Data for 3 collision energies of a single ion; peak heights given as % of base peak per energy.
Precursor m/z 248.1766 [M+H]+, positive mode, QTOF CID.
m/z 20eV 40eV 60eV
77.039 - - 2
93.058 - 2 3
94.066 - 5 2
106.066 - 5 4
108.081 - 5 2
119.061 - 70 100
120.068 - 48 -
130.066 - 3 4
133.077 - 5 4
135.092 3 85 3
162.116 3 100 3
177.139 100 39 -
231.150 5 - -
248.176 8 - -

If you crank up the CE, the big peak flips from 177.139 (C11H17N2+) to 119.061 (C7H7N2+).
{"fragments": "177.139 C11H17N2+; 162.116 C10H14N2+; 135.092 C8H11N2+; 120.068 C7H8N2+; 119.061 C7H7N2+", "formula": "C14H21N3O", "smiles": "CC1CN(C)c2ccccc2N(C(=O)C(C)N)C1"}
